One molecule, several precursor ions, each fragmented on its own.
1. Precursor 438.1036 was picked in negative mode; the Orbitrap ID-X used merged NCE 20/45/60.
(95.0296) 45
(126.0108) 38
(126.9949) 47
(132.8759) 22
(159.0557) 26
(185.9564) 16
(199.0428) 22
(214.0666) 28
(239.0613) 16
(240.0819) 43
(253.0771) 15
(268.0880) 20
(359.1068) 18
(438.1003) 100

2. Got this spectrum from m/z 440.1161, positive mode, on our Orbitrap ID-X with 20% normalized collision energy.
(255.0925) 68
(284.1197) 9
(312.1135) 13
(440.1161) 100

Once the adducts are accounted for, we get 439.1109 from 438.1036 as [M-H]-, 439.1088 from 440.1161 as [M+H]+.
1. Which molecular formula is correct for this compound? C23H19ClFN3O3
2. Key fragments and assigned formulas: from the [M+H]+ precursor, 284.1197 C16H15FN3O+, 255.0925 C15H12FN2O+
3. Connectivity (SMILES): CC(=NNC(=O)COc1ccccc1Cl)c1ccc(NC(=O)c2cccc(F)c2)cc1
